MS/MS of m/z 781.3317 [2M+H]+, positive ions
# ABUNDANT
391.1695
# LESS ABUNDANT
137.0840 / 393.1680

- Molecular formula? C20H26N2O4S
- MS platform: Bruker timsTOF Pro 2
- Which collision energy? 20 eV
- Collision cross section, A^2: 277.3
